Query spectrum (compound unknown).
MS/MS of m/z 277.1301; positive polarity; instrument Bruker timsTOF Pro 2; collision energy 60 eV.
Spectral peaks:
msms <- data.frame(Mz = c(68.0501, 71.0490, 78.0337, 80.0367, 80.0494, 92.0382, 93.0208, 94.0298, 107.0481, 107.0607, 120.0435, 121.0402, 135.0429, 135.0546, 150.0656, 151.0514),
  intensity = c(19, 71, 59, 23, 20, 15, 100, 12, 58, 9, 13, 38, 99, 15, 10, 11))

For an [M+H]+ ion, the uncharged species has mass 277.1301 - 1.0073 = 276.1228 Da.
16 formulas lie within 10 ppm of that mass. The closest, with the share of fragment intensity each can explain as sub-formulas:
C10H17FN4O4 -2.0 ppm, 67%
C13H16N4O3 +2.1 ppm, 100%
C11H18F2N4S +2.9 ppm, 70%
C11H21N2O4P -3.9 ppm, 61%
C11H13FN8 -6.9 ppm, 96%
Peak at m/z 94.0298: consistent with C5H4NO+ from C13H16N4O3, impossible for C11H13FN8.
Given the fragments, C13H16N4O3 is the most plausible formula (+2.1 ppm; RDBE 8).
Main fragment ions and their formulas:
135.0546 C7H7N2O+, loss of C6H10N2O2
121.0402 C6H5N2O+, loss of C7H12N2O2
80.0494 C5H6N+, loss of C8H11N3O3
80.0367 C4H4N2+, loss of C9H13N2O3
78.0337 C5H4N+, loss of C8H13N3O3
71.0490 C4H7O+, loss of C9H10N4O2
68.0501 C4H6N+, loss of C9H11N3O3
Confirmed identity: 1-[(2S,3S)-2-[3-(3-methoxypyridin-4-yl)-1,2,4-oxadiazol-5-yl]oxolan-3-yl]methanamine, C13H16N4O3, C(N)C1CCOC1c1nc(-c2ccncc2OC)no1
